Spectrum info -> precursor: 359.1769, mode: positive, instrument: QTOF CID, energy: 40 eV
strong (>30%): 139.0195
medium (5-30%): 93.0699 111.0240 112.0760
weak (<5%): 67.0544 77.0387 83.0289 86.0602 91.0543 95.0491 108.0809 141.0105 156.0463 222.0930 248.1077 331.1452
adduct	[M+H]+
formula	C20H23FN2O3
fragments	139.0195 C7H4FO2+, 112.0760 C6H10NO+, 111.0240 C6H4FO+, 95.0491 C6H7O+, 93.0699 C7H9+
name	N-[6-(2-fluoro-5-hydroxybenzoyl)-6-azaspiro[3.4]octan-2-yl]spiro[2.2]pentane-1-carboxamide
smiles	O=C(NC1CC2(CCN(C(=O)c3cc(O)ccc3F)C2)C1)C1CC12CC2
